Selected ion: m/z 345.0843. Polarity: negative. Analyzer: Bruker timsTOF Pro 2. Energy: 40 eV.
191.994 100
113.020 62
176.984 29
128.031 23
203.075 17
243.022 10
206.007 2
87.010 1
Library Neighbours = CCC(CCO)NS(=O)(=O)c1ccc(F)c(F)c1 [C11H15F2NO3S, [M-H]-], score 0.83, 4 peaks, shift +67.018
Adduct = [M-H]-
Candidate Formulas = C14H22Cl2F2O3 (+0.5 ppm), C13H16F2N4O3S (+1.3 ppm), C17H21Cl2FO2 (+3.8 ppm); 102 CHNOPSFCl formulas within 10 ppm
Formula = C13H16F2N4O3S
Smiles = C(NS(=O)(=O)c1ccc(F)c(F)c1)c1cn(CC(O)CC)nn1
